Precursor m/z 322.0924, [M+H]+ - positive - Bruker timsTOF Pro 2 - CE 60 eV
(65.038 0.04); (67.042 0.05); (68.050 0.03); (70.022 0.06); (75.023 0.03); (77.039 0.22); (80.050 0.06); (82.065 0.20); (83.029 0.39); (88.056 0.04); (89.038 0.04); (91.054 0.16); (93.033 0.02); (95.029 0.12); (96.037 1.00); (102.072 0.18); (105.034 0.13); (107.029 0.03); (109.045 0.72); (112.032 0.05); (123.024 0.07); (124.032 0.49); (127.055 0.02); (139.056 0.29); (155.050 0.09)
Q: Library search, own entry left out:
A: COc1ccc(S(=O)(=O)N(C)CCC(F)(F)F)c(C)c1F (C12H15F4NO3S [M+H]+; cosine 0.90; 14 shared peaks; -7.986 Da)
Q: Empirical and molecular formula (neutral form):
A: C13H17F2NO4S
Q: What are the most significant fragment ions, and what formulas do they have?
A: 124.032 C7H5FO+; 109.045 C7H6F+; 96.037 C6H5F+
Q: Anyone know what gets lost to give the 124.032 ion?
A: C6H13FNO3S
Q: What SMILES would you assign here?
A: COc1ccc(S(=O)(=O)N2CC(F)CC2CO)c(C)c1F
